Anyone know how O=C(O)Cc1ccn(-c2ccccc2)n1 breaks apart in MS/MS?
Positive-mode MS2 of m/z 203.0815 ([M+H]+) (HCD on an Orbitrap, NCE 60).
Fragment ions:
157.076|100 C10H9N2+
130.065|94
117.057|72
95.049|53
116.049|42
103.054|27
105.045|12
77.038|12 C6H5+
